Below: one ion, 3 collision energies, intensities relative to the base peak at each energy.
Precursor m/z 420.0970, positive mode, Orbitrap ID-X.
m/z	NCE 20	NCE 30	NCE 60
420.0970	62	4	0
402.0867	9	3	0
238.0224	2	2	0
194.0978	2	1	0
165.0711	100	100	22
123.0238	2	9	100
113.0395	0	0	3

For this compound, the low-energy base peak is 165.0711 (C10H10FO+) and the high-energy base peak is 123.0238 (C7H4FO+).
{"adduct": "[M+H]+", "formula": "C21H23BrFNO2", "class": "Carbonyl compounds", "smiles": "c1cc(Br)ccc1C1(O)CCN(CCCC(=O)c2ccc(F)cc2)CC1", "name": "bromperidol"}
